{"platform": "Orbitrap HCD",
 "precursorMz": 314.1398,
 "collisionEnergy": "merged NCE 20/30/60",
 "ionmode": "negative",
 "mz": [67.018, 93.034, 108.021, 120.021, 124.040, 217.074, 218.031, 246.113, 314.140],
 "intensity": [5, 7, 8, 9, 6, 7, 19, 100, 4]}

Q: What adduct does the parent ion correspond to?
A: [M-H]-
Q: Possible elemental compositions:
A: C18H21NO4 (+0.1 ppm), C11H27ClN3O3P (-2.5 ppm), C13H22ClN5O2 (+2.8 ppm), C19H22FNS (+4.4 ppm); 18 CHNOPSFCl formulas within 5 ppm
Q: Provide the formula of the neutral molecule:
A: C18H21NO4
Q: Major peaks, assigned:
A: 246.113 C14H16NO3-, 217.074 C12H11NO3-, 124.040 C6H6NO2-, 120.021 C7H4O2-, 108.021 C6H4O2-, 93.034 C6H5O-, 67.018 C4H3O-
Q: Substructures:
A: amide, alcohol, benzene ring, furan
Q: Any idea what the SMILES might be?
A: CCOc1ccc(C(=O)NCC(O)(c2ccco2)C2CC2)cc1
